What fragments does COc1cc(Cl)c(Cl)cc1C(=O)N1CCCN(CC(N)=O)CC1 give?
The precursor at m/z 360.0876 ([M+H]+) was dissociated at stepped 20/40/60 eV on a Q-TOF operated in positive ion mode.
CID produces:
144.961 / 7 <C6H3Cl2+>, 159.949 / 22, 187.943 / 8, 202.967 / 100 <C8H5Cl2O2+>, 260.025 / 9 <C11H12Cl2NO2+>, 272.025 / 12 <C12H12Cl2NO2+>, 315.067 / 16 <C14H17Cl2N2O2+>, 360.088 / 40 <C15H20Cl2N3O3+>
